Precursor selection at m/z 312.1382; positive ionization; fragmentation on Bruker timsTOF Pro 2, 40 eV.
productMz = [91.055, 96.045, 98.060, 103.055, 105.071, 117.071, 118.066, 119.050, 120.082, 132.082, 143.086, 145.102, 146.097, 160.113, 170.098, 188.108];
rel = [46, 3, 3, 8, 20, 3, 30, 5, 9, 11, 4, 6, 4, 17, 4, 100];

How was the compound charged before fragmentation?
[M+H]+
neutral_monoisotopic_mass:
311.1304
Possible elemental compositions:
C14H21N3O3S (+1.8 ppm), C19H18FNO2 (-4.0 ppm), C11H20ClF2N5O (-4.9 ppm), C12H18FN7S (-6.2 ppm), C14H21F4NS (-6.9 ppm); 34 CHNOPSFCl formulas within 10 ppm
Give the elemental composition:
C14H21N3O3S
What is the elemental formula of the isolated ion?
C14H22N3O3S+
Identify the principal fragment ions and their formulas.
188.108 C12H14NO+, 160.113 C11H14N+, 132.082 C9H10N+, 120.082 C8H10N+, 118.066 C8H8N+, 105.071 C8H9+, 103.055 C8H7+, 91.055 C7H7+
SMILES:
CN(C)S(=O)(=O)NCc1ccc(CN2CCCC2=O)cc1
